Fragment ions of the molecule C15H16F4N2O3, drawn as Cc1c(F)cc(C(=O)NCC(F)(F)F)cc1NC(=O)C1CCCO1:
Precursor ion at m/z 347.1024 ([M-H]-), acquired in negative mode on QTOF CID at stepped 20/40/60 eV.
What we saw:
ion 124.057: 17;
ion 133.046: 3;
ion 177.047: 3;
ion 189.048: 6;
ion 204.083: 2;
ion 209.053: 3;
ion 222.093: 6;
ion 234.094: 2;
ion 248.072: 3;
ion 249.065: 3;
ion 287.083: 9;
ion 307.089: 3;
ion 309.085: 2;
ion 327.096: 16;
ion 347.102: 100
CCS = 174.1
